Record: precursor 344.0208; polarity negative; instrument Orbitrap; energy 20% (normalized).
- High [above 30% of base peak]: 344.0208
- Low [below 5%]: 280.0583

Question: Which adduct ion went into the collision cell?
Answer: [M-H]-
Question: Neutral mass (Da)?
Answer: 345.0283
Question: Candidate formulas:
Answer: C14H10F3NO4S (-0.5 ppm), C10H9F2N7OS2 (+0.8 ppm), C11H9ClFN5O5 (+1.3 ppm), C8H16Cl2F3N3O2S (-3.4 ppm); 54 CHNOPSFCl formulas within 5 ppm
Question: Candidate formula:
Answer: C14H10F3NO4S
Question: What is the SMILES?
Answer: O=C(O)c1ccc(S(=O)(=O)Nc2cccc(C(F)(F)F)c2)cc1
